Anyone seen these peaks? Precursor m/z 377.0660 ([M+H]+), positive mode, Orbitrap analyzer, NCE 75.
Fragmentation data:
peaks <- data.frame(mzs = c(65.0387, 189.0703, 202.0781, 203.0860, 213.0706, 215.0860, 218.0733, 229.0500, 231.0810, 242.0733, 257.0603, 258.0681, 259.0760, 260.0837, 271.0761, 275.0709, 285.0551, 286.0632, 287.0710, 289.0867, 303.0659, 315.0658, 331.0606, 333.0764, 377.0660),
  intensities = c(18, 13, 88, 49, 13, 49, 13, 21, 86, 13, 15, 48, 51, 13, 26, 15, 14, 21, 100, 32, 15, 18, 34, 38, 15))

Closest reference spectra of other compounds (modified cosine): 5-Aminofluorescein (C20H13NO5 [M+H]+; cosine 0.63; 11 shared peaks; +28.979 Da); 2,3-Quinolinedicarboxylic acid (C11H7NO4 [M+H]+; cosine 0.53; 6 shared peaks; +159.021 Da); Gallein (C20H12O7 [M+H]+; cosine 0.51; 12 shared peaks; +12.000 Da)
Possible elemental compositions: C21H12O7 (+1.1 ppm), C11H14Cl2F4N6 (-1.6 ppm), C14H10ClFN8O2 (-3.2 ppm), C20H7F3N4O (+4.1 ppm); 87 CHNOPSFCl formulas within 5 ppm
Molecular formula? C21H12O7
What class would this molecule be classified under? Benzopyrans / 1-benzopyrans
Compound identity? 5-Carboxyfluorescein
Best-matching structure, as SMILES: O=C(O)c1ccc2c(c1)C(=O)OC21c2ccc(O)cc2Oc2cc(O)ccc21
